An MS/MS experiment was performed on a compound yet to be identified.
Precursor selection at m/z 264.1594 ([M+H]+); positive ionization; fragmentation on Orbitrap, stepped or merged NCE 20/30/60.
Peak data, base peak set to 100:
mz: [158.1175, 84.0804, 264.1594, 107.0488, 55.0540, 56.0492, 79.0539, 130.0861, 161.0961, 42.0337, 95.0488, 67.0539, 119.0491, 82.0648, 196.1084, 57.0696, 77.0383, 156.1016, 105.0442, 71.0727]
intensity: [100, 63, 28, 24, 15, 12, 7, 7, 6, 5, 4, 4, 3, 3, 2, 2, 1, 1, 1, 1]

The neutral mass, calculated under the [M+H]+ assumption, is 264.1594 - 1.0073 = 263.1521 Da.
My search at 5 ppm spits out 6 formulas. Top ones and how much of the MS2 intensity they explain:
C15H21NO3 -0.1 ppm, 99%
C9H22N5O2P +3.8 ppm, 89%
C12H22FNO4 -4.4 ppm, 81%
Best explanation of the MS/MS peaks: C15H21NO3 (-0.1 ppm, RDBE 6).
Sub-formulas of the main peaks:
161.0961 C11H13O+, loss of C4H9NO2
158.1175 C8H16NO2+, loss of C7H6O
130.0861 C6H12NO2+, loss of C9H10O
107.0488 C7H7O+, loss of C8H15NO2
84.0804 C5H10N+, loss of C10H12O3
79.0539 C6H7+, loss of C9H15NO3
56.0492 C3H6N+, loss of C12H16O3
55.0540 C4H7+, loss of C11H15NO3
42.0337 C2H4N+, loss of C13H18O3
Fragment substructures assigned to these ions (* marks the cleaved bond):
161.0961 *Cc1ccccc1OC(C)(C)C*
158.1175 *N(CC(=O)OCC)CC(*)(C)C
130.0861 *CN(C*)CC(=O)OCC
107.0488 *Cc1ccccc1O*
Spectrum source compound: CCOC(=O)CN1Cc2ccccc2OC(C)(C)C1, C15H21NO3.
